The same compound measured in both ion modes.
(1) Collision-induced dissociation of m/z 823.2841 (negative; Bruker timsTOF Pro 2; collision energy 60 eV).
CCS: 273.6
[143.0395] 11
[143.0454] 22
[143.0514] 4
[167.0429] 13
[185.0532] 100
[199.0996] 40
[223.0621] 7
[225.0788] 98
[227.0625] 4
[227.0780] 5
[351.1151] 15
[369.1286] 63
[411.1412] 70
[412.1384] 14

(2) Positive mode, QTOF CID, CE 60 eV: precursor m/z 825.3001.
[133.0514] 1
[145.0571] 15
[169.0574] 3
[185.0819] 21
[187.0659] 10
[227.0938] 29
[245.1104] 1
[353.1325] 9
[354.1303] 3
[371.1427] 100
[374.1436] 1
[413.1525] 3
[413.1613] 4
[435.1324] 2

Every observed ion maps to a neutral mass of 412.1457 from 823.2841 as [2M-H]-; 412.1464 from 825.3001 as [2M+H]+.
1. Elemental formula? C20H18F2N6O2
2. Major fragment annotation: from the [2M-H]- precursor, 185.0532 C8H7F2N2O-; 167.0429 C8H5F2N2-
3. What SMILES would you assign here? CC(=O)Nc1cc(F)c(F)cc1NC(=O)CCc1c(C)nc2c(C#N)cnn2c1C
